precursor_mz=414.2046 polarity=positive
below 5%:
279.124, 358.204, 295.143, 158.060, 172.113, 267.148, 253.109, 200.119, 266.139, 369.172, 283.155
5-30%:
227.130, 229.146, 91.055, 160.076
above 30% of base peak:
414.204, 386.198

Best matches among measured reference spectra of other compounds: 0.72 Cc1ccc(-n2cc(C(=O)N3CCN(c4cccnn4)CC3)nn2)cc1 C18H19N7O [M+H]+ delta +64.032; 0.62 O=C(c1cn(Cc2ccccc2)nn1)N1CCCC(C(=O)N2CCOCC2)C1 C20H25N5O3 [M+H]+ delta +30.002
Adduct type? [M+H]+
Which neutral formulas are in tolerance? C23H23N7O (+2.2 ppm), C17H36NO6PS (-6.7 ppm), C16H28N7O4P (+7.9 ppm), C23H28FN3OS (+8.7 ppm); 91 CHNOPSFCl formulas within 10 ppm
Which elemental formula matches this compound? C23H23N7O
Exercise: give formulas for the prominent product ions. 229.146 C13H17N4+; 227.130 C13H15N4+; 91.055 C7H7+
Precursor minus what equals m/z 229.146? C10H7N3O
What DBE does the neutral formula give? 16
Structure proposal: O=C(c1cn(Cc2ccccc2)nn1)N1CCCC(c2n[nH]c(-c3ccccc3)n2)C1
MS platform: Bruker timsTOF Pro 2
Energy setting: 20 eV
Collision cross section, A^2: 201.6
